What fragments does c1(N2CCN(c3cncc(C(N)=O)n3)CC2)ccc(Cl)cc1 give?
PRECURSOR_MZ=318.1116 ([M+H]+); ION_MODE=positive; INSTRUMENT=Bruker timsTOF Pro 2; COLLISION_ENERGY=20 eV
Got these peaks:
165.0775 8
219.0683 3
220.0760 4
273.0909 100
301.0853 17
318.1123 76
